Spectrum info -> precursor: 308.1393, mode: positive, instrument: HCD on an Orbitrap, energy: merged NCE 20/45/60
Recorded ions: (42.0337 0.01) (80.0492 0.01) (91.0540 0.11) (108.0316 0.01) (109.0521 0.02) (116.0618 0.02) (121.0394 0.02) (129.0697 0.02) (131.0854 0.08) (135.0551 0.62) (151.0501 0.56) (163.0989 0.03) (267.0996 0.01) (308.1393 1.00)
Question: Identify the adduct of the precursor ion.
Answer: [M+H]+
Question: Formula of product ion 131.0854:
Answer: C10H11+
Question: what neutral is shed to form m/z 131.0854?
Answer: C8H7N3O2
Question: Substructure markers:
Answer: 91.0540 = benzyl/tropylium
Question: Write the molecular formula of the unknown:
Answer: C18H17N3O2
Question: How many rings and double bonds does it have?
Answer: 12
Question: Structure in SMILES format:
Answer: Cn1ccc(-c2noc(C(c3ccccc3)C3CC3)n2)cc1=O
